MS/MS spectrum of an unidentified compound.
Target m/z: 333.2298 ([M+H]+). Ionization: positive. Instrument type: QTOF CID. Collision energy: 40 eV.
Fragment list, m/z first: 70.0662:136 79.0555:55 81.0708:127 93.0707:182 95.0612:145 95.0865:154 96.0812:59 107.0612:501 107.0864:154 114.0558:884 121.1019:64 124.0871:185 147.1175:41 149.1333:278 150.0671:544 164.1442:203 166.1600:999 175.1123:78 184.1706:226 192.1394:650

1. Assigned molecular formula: C18H28N4O2
2. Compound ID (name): 2-(2-hydroxy-5-methylcyclohexyl)-N-[2-(pyrazin-2-yl)ethyl]pyrrolidine-1-carboxamide
3. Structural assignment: CC1CCC(O)C(C2CCCN2C(=O)NCCc2cnccn2)C1
